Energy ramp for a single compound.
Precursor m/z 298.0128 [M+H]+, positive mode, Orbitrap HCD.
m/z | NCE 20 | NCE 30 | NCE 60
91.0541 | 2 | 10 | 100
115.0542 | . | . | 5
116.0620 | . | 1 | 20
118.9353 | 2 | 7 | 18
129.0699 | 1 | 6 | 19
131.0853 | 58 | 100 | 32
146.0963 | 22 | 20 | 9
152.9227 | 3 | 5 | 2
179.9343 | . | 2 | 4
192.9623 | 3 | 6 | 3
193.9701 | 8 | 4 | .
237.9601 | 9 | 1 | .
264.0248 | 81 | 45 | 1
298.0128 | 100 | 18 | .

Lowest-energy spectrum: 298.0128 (C13H13ClNOS2+) on top. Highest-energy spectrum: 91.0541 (C7H7+) on top.
formula	C13H12ClNOS2
smiles	CC1c2ccccc2CCN1c1ssc(=O)c1Cl
